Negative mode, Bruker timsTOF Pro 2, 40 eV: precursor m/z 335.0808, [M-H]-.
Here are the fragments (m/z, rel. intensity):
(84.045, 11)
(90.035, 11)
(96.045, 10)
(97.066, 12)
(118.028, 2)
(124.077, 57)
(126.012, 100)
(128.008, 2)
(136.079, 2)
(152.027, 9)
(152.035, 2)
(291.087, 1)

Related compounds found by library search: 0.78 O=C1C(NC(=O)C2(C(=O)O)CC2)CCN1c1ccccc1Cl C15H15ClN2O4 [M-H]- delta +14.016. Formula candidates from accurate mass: C16H17ClN2O4 (+1.2 ppm), C18H8N8 (+2.6 ppm), C12H18F2N4OS2 (-2.8 ppm), C17H12N4O4 (+6.6 ppm); 95 CHNOPSFCl formulas within 10 ppm. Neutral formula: C16H17ClN2O4. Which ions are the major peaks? 126.012 C6H5ClN-; 124.077 C7H10NO-; 97.066 C6H9O-. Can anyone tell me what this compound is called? 2-{[1-(2-chlorophenyl)-2-oxopiperidin-3-yl]carbamoyl}cyclopropane-1-carboxylic acid. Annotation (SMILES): O=C(O)C1CC1C(=O)NC1CCCN(c2ccccc2Cl)C1=O.
